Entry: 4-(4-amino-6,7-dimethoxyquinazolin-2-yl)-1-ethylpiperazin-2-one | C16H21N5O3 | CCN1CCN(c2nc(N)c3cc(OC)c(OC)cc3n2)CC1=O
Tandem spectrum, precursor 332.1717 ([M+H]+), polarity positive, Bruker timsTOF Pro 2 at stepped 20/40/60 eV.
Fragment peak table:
177.0671 4
191.0829 3 C10H11N2O2+
203.0930 7 C10H11N4O+
204.0795 7
217.0798 11
231.0885 27 C11H11N4O2+
233.1043 31 C11H13N4O2+
245.1042 11 C12H13N4O2+
247.1198 30 C12H15N4O2+
261.1150 24
304.1777 9 C15H22N5O2+
332.1734 100 C16H22N5O3+
CCS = 184.4
